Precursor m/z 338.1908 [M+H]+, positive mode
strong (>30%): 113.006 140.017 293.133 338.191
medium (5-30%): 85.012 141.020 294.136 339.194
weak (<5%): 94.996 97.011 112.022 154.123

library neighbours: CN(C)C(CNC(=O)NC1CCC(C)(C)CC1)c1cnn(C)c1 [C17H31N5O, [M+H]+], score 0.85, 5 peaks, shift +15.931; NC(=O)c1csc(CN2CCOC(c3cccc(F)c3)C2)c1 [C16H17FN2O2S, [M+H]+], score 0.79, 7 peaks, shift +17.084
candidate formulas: C10H27N9S2 (+1.3 ppm), C14H25F6NO (-1.5 ppm), C17H27N3O2S (+3.3 ppm), C14H23N7O3 (-8.0 ppm), C18H28NO3P (+8.4 ppm); 28 CHNOPSFCl formulas within 10 ppm
formula: C17H27N3O2S
fragments: 293.133 C15H21N2O2S+, 140.017 C6H6NOS+, 113.006 C5H5OS+, 85.012 C4H5S+
groups: amide, tertiary amine, morpholine, thiophene
smiles: CN(C)CC1COC2(CCCC2)CN1Cc1cc(C(N)=O)cs1
name: 5-({8-[(dimethylamino)methyl]-6-oxa-9-azaspiro[4.5]decan-9-yl}methyl)thiophene-3-carboxamide
instrument: Bruker timsTOF Pro 2
collision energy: stepped 20/40/60 eV
ccs: 177.2
